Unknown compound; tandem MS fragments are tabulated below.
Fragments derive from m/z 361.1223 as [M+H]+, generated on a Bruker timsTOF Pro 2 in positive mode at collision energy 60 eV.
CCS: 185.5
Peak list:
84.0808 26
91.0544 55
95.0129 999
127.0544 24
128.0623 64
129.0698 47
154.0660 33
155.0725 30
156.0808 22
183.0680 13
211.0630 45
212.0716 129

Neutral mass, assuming [M+H]+: 361.1223 - 1.0073 = 360.1150 Da.
10 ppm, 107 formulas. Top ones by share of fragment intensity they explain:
C17H18FN4O2P -0.3 ppm, 100%
C16H14F2N6O2 +1.1 ppm, 100%
C18H20N2O4S +1.8 ppm, 100%
C13H15F3N6O3 -2.1 ppm, 100%
C11H15ClF2N10 +3.5 ppm, 100%
No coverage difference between C18H20N2O4S and C16H14F2N6O2 was observed; formula = C18H20N2O4S (+1.8 ppm, RDBE 10).
Observed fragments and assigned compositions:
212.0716 C13H10NO2+, loss of C5H11NO2S
211.0630 C13H9NO2+, loss of C5H12NO2S
154.0660 C11H8N+, loss of C7H13NO4S
95.0129 C5H3O2+, loss of C13H18N2O2S
91.0544 C7H7+, loss of C11H14N2O4S; benzyl/tropylium
Which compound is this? 1-(furan-2-carbonyl)-5-(piperidine-1-sulfonyl)-2,3-dihydro-1H-indole, C18H20N2O4S, SMILES O=C(c1ccco1)N1CCc2cc(S(=O)(=O)N3CCCCC3)ccc21.
